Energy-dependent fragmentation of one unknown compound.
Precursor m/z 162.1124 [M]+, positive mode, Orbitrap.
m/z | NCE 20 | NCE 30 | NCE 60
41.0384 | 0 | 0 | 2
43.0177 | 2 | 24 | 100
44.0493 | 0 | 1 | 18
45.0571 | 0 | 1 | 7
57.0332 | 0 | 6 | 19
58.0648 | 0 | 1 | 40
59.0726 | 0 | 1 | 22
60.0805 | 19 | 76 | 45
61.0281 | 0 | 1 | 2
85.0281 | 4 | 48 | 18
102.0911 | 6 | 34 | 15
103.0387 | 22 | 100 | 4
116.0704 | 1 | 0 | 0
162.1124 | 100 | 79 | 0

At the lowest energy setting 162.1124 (C7H16NO3+) is the base peak; at the highest, 43.0177 (C2H3O+) is.
- Fragmentation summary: 103.0387 C4H7O3+, 102.0911 C5H12NO+, 85.0281 C4H5O2+, 60.0805 C3H10N+, 59.0726 C3H9N+, 58.0648 C3H8N+, 57.0332 C3H5O+, 44.0493 C2H6N+
- Neutral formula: C7H16NO3+
- Based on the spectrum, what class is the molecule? Organic nitrogen compounds > Organonitrogen compounds > Quaternary ammonium salts
- What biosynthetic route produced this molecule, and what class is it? Fatty acids > Fatty esters
- SMILES: C[N+](C)(C)CC(O)CC(=O)O
- Name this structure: L-carnitine
- Source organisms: Homo sapiens, Caenorhabditis elegans
